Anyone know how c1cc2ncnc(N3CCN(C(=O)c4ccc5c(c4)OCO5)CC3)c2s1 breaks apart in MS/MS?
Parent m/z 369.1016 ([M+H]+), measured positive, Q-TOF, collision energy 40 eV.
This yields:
DOMINANT [above 30% of base peak]	149.024 [C8H5O3+] 218.082 [C12H12NO3+]
INTERMEDIATE [5-30%]	121.029 [C7H5O2+] 369.102 [C18H17N4O3S+]
MINOR [below 5%]	178.044 [C8H8N3S+]
Ion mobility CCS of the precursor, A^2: 186.7
